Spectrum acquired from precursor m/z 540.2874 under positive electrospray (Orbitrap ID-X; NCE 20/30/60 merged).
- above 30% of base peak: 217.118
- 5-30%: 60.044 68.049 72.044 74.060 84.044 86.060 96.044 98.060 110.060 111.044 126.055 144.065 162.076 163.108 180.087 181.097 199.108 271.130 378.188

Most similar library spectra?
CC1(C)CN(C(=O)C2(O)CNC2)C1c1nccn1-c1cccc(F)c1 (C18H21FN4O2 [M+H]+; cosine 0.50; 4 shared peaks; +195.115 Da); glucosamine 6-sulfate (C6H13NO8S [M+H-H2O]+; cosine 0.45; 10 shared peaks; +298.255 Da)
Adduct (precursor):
[M+H]+
Candidate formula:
C21H41N5O11
Rings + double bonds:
4
npclassifier:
Carbohydrates > Polyols
Compound:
apramycin
What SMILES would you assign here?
CNC1C(OC2OC(CO)C(N)C(O)C2O)OC2CC(N)C(OC3C(N)CC(N)C(O)C3O)OC2C1O
Which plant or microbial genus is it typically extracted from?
Streptomyces
